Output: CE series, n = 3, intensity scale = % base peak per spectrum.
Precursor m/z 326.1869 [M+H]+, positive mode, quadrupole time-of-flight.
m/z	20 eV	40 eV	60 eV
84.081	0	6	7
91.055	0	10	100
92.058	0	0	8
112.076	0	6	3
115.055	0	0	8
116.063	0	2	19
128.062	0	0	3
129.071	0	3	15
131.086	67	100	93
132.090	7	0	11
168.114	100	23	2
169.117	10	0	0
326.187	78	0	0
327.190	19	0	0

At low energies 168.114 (C8H14N3O+) dominates the spectrum; 91.055 (C7H7+) does so at high energies.
- Empirical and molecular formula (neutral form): C19H23N3O2
- Tentative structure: c1cccc2c1CCCC2C(=O)N1CCC(c2nc(C)no2)CC1
- Library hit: 4-(3-methyl-1,2,4-oxadiazol-5-yl)-1-(1,2,3,4-tetrahydronaphthalene-1-carbonyl)piperidine
